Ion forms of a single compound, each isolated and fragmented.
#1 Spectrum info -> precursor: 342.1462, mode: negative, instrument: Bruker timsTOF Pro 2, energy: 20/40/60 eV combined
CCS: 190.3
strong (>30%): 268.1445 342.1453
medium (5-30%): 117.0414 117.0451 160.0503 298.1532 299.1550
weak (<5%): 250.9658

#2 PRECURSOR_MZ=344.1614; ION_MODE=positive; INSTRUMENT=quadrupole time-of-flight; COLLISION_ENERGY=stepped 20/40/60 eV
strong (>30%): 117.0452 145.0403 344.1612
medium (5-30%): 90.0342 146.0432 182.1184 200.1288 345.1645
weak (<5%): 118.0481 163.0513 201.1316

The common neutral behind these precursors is 343.1535 from 342.1462 as [M-H]-, 343.1541 from 344.1614 as [M+H]+.
Which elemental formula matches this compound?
C18H21N3O4
Assign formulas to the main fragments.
from the [M+H]+ precursor, 200.1288 C10H18NO3+; 182.1184 C10H16NO2+; 145.0403 C8H5N2O+; 117.0452 C7H5N2+; 90.0342 C6H4N+
Structural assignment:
O=C(O)C1CCOC1C1CCN(C(=O)c2cc3cccnc3[nH]2)CC1
